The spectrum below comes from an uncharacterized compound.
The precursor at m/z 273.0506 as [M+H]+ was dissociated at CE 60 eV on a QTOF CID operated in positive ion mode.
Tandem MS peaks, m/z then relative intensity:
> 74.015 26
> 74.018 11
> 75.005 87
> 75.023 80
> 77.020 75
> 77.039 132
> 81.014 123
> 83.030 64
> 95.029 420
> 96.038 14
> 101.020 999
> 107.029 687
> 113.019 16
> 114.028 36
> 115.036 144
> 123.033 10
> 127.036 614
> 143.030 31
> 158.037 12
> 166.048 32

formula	C11H10F2N2O2S
smiles	Cc1cc(S(=O)(=O)NC2(C#N)CC2)c(F)cc1F
